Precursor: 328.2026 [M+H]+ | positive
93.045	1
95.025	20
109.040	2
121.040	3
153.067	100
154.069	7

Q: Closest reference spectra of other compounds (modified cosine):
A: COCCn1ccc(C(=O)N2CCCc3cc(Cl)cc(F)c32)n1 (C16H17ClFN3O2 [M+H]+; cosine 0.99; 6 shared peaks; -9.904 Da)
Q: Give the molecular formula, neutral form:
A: C19H25N3O2
Q: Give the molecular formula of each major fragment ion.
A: 153.067 C7H9N2O2+; 95.025 C4H3N2O+
Q: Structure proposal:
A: COCCn1ccc(C(=O)N2c3ccccc3CCC2C(C)C)n1
Q: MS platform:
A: Bruker timsTOF Pro 2
Q: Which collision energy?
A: 40 eV
Q: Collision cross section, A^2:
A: 179.6
